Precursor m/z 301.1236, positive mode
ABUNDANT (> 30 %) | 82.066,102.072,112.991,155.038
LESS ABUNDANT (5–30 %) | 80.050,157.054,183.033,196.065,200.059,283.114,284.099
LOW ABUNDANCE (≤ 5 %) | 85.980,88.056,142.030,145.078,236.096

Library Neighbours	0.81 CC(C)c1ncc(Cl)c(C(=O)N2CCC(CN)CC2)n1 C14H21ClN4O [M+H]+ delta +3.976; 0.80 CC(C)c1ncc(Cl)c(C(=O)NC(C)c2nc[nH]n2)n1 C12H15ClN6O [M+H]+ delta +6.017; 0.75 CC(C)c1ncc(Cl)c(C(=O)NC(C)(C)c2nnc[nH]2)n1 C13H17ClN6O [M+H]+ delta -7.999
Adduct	[M+H]+
Formula	C13H18ClFN4O
Fragments	284.099 C13H16ClFN3O+, 283.114 C13H17ClFN4+, 200.059 C8H11ClN3O+, 183.033 C8H8ClN2O+, 102.072 C5H9FN+, 88.056 C4H7FN+, 82.066 C5H8N+
Groups	amide, secondary amine, pyrrolidine, pyrimidine, aryl chloride
Smiles	CC(C)c1ncc(Cl)c(C(=O)NCC2CC(F)CN2)n1
Instrument	Bruker timsTOF Pro 2
Collision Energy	40 eV
Ccs	172.0
